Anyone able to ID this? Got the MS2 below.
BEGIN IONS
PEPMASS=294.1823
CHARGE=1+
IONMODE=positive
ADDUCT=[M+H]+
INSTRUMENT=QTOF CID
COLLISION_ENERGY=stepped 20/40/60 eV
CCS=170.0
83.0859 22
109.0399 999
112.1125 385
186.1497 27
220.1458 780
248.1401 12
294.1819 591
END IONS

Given [M+H]+, one obtains M = 294.1823 - 1.0073 = 293.1750 Da.
The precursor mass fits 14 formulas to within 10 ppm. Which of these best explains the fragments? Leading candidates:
C12H24FN3O4 -0.2 ppm, 55%
C13H28NO4P -1.9 ppm, 55%
C15H23N3O3 +3.7 ppm, 100%
C10H24ClN7O +6.6 ppm, 54%
Chosen: C15H23N3O3. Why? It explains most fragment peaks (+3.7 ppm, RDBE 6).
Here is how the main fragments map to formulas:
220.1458 C12H18N3O+, loss of C3H6O2
112.1125 C7H14N+, loss of C8H10N2O3
109.0399 C5H5N2O+, loss of C10H19NO2
Final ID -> CCOC(=O)C1(C(C)C)CCN(C(=O)c2cc(C)n[nH]2)C1 | C15H23N3O3
